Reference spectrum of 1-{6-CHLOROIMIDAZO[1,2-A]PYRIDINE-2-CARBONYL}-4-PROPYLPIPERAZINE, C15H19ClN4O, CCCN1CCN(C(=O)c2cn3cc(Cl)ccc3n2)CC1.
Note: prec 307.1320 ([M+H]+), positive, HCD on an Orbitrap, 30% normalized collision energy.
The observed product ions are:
(222.043) 1.00 <C10H9ClN3O+>
(248.059) 0.07 <C12H11ClN3O+>
(264.090) 0.41 <C13H15ClN3O+>
(289.122) 0.03 <C15H18ClN4+>
(307.132) 0.15 <C15H20ClN4O+>
